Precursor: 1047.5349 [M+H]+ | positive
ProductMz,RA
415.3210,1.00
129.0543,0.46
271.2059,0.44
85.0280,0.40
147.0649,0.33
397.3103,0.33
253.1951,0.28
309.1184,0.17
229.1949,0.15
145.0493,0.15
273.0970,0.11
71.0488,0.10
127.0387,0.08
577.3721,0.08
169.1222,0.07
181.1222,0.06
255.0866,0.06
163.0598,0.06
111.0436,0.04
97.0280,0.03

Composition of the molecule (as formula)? C51H82O22. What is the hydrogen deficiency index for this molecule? 11. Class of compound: Lipids and lipid-like molecules > Steroids and steroid derivatives. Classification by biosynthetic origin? Terpenoids; Steroids; Furostane steroids. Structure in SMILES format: CC1=C(CCC(C)COC2OC(CO)C(O)C(O)C2O)OC2CC3C4CC=C5CC(OC6OC(CO)C(O)C(OC7OC(CO)C(O)C(O)C7O)C6OC6OC(C)C(O)C(O)C6O)CCC5(C)C4CCC3(C)C12. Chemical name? Pseudoprotogracillin. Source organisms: Dioscorea futschauensis. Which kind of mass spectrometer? Orbitrap ID-X. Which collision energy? 20% (normalized).
